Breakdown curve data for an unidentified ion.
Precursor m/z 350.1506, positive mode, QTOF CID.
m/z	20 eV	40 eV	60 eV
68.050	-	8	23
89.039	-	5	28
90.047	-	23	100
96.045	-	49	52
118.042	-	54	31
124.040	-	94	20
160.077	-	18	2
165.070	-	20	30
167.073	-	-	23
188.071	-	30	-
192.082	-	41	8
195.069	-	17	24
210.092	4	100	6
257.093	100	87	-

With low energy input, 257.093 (C14H13N2O3+) is the prominent product ion; with high energy input, 90.047 (C7H6+) is.
So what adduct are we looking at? [M+H]+
Predicted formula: C20H19N3O3
Record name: 2,4-dimethyl-N-{[3-(phenylcarbamoyl)phenyl]methyl}-1,3-oxazole-5-carboxamide
In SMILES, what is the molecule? O=C(NCc1cccc(C(=O)Nc2ccccc2)c1)c1oc(C)nc1C
